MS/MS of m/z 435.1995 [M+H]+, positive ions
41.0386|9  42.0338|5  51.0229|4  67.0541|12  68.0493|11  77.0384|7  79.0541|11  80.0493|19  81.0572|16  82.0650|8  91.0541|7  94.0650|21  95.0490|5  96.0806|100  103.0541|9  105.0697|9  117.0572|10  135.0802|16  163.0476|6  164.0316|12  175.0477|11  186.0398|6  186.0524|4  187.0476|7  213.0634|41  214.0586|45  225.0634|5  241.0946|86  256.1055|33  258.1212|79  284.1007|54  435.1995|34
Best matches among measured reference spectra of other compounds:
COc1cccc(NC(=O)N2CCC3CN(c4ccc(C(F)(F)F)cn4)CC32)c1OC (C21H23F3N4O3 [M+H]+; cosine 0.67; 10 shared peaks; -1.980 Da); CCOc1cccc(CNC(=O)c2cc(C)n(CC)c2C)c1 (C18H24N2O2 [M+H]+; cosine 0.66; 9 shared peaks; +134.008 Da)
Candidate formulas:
C27H28ClFN2 (-0.6 ppm), C12H32ClFN10S2 (-0.7 ppm), C22H25F3N4O2 (-1.7 ppm), C19H31F5O3S (+1.9 ppm), C26H33Cl2F (-4.9 ppm); 87 CHNOPSFCl formulas within 5 ppm
Chemical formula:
C22H25F3N4O2
Enter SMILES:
COc1ccc(CCNC(=O)N2CCC3CN(c4ccc(C(F)(F)F)cn4)CC32)cc1
Instrument:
Orbitrap ID-X, MSn scans merged into one pseudo-MS2
Collision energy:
stepped or merged NCE 20/30/40/60
